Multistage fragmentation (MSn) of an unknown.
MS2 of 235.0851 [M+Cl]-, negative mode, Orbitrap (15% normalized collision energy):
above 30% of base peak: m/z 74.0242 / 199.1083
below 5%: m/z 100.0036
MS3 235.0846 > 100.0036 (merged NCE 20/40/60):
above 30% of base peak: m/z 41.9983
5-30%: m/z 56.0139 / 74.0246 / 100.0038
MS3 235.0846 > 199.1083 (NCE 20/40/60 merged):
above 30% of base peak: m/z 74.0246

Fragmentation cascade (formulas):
C9H16ClN2O3- -(C6H14ClN)-> C3H2NO3-
C9H16ClN2O3- -(ClH)-> C9H15N2O3-
{"formula": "C9H16N2O3", "class": "Organic acids and derivatives > Carboxylic acids and derivatives", "name": "N-[(CYCLOHEXYLAMINO)CARBONYL]GLYCINE", "smiles": "O=C(O)CNC(=O)NC1CCCCC1"}
